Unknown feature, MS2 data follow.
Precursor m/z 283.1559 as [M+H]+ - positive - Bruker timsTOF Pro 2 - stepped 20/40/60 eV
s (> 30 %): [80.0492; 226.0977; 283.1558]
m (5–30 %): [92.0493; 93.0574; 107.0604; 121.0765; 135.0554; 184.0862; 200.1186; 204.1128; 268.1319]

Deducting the [M+H]+ adduct from the precursor gives 283.1559 - 1.0073 = 282.1486 Da.
Formula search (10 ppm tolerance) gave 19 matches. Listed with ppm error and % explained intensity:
C16H18N4O +2.0 ppm, 100%
C14H23N2O2P -3.9 ppm, 94%
C15H23ClN2O -4.5 ppm, 94%
C11H18F4N4 +6.6 ppm, 76%
C9H15FN10 +7.5 ppm, 92%
C16H18N4O is favoured by the fragmentation data (+2.0 ppm; RDBE 10).
Proposed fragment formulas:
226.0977 C13H12N3O+, loss of C3H7N
135.0554 C7H7N2O+, loss of C9H12N2
107.0604 C6H7N2+, loss of C10H12N2O
93.0574 C6H7N+, loss of C10H12N3O
80.0492 C5H6N+, loss of C11H13N3O
Structural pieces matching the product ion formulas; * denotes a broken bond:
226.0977 *C(=O)c1ccc(N(C)Cc2ccncc2)nc1
93.0574 *Cc1ccncc1
80.0492 *c1ccncc1
The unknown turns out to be 6-{methyl[(pyridin-4-yl)methyl]amino}-N-(prop-2-en-1-yl)pyridine-3-carboxamide; its formula is C16H18N4O and its SMILES is c1(C(=O)NCC=C)ccc(N(C)Cc2ccncc2)nc1.
